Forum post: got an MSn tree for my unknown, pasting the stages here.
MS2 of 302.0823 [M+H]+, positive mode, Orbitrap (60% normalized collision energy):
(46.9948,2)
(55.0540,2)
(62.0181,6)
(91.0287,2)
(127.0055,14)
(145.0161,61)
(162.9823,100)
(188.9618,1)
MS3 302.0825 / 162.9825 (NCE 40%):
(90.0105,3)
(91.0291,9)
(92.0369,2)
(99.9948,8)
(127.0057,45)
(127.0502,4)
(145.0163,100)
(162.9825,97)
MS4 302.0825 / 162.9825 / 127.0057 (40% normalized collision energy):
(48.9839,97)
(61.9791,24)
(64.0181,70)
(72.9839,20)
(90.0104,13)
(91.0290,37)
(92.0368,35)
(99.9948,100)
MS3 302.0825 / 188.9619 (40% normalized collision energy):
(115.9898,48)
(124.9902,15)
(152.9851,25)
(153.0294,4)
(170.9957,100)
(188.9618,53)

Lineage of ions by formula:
C13H18Cl2N3O+, minus C8H13NO gives C5H5Cl2N2+, minus ClH gives C5H4ClN2+
C13H18Cl2N3O+, minus C7H15N gives C6H3Cl2N2O+
{"formula": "C13H17Cl2N3O", "smiles": "O=C(Nc1cc(Cl)nc(Cl)c1)NC1CCCCCC1"}
